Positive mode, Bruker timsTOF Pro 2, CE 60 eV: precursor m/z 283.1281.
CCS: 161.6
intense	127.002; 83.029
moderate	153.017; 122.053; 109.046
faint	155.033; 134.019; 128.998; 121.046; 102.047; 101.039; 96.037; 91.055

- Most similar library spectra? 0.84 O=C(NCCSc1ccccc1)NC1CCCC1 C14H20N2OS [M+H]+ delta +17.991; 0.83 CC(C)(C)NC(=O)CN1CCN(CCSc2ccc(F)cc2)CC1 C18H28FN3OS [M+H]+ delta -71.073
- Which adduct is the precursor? [M+H]+
- Molecule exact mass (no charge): 282.1202
- Candidate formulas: C16H23ClS (-0.3 ppm), C14H19FN2OS (+2.2 ppm), C16H20ClFO (+7.6 ppm), C15H20FO2P (+8.3 ppm), C12H23ClO5 (-9.1 ppm); 25 CHNOPSFCl formulas within 10 ppm
- Anyone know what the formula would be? C14H19FN2OS
- Give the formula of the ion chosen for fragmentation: C14H20FN2OS+
- rdbe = 6
- Structural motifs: amide, tertiary amine, thioether, benzene ring, piperidine, aryl fluoride
- Which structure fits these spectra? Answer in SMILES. NC(=O)C1CCN(CCSc2ccccc2F)CC1
